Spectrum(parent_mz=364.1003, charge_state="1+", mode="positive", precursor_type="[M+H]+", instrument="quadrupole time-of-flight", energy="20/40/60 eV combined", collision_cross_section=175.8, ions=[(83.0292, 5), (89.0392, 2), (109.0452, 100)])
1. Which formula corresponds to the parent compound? C18H18FNO4S
2. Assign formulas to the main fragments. 109.0452 C7H6F+
3. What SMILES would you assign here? CC(OCc1ccc(F)cc1)C(=O)NC1CS(=O)(=O)c2ccccc21
